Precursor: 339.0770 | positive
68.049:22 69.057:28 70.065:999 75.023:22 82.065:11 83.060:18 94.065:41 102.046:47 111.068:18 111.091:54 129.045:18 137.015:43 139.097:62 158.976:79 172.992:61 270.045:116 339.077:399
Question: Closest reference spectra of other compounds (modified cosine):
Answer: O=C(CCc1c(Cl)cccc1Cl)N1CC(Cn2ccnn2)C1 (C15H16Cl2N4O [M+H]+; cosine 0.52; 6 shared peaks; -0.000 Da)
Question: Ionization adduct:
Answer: [M+H]+
Question: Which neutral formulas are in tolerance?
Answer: C7H20Cl2N6O3S (+0.8 ppm), C15H16Cl2N4O (-1.2 ppm), C13H20ClFN2OS2 (+2.3 ppm); 56 CHNOPSFCl formulas within 5 ppm
Question: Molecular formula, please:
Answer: C15H16Cl2N4O
Question: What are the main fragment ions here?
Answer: 270.045 C13H14Cl2NO+, 172.992 C8H7Cl2+, 158.976 C7H5Cl2+, 139.097 C6H11N4+, 137.015 C8H6Cl+, 102.046 C8H6+, 94.065 C6H8N+, 70.065 C4H8N+
Question: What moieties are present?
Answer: amide, benzene ring, pyrrolidine, aryl chloride
Question: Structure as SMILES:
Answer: O=C(CCc1ccc(Cl)c(Cl)c1)N1CCC(n2ccnn2)C1
Question: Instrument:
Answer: Orbitrap ID-X, MSn scans merged into one pseudo-MS2
Question: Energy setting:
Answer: stepped or merged NCE 20/30/40/60
